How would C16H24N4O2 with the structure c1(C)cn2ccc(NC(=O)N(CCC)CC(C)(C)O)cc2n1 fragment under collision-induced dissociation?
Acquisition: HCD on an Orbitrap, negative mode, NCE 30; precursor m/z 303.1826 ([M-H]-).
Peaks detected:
146.0718|1.000 [C8H8N3-] 172.0511|0.075 [C9H6N3O-] 245.1401|0.070 [C13H17N4O-]
